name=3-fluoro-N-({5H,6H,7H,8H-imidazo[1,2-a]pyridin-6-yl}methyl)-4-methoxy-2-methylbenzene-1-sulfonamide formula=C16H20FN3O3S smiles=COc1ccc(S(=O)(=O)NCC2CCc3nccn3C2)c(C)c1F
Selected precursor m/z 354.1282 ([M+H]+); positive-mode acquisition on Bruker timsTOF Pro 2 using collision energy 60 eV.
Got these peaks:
{"mz": [81.0458,82.0537,95.0613,96.0689,106.0531,107.0616,109.0460,119.0615,121.0768,133.0773,139.0560,155.0511],
 "i": [7.8,8.7,31.4,12.5,3.4,9.2,3.5,5.3,100.0,4.9,7.7,2.7]}
Ion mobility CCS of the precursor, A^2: 180.8
